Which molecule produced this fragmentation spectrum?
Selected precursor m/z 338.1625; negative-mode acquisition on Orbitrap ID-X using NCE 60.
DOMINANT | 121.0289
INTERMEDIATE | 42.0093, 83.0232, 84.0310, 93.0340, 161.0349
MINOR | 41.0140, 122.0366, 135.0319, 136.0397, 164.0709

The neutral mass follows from [M-H]- as 338.1625 + 1.0073 = 339.1698 Da.
There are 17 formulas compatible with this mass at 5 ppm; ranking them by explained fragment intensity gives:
C10H23ClFN9O -0.1 ppm, 100%
C18H21N5O2 +0.7 ppm, 100%
C15H22FN5O3 -2.6 ppm, 100%
Fragment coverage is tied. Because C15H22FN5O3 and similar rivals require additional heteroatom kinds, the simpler C18H21N5O2 is chosen (+0.7 ppm; RDBE 11).
Interpretation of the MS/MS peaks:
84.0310 CH2N5-, loss of C17H18O2
83.0232 CHN5-, loss of C17H19O2
The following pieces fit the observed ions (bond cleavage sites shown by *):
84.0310 *Nc1nn[nH]n1
83.0232 *Nc1nn[nH]n1
Everything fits CCOc1cccc(CNc2nn[nH]n2)c1OCc1ccc(C)cc1, a C18H21N5O2 molecule.
